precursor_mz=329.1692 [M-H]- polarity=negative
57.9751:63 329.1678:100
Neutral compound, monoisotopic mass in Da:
330.1766
Candidate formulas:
C19H26N2OS (-0.3 ppm), C13H25F3N2O4 (-0.5 ppm), C16H27FN2O2S (-3.8 ppm), C10H26N4O8 (+4.3 ppm), C21H27ClO (+4.3 ppm); 19 CHNOPSFCl formulas within 5 ppm
Formula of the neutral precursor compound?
C19H26N2OS
Report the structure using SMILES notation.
Cc1ccc(CSc2nc(=O)c(CCC(C)C)c(C)[nH]2)c(C)c1
MS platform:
Orbitrap ID-X
CE:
merged NCE 20/45/60
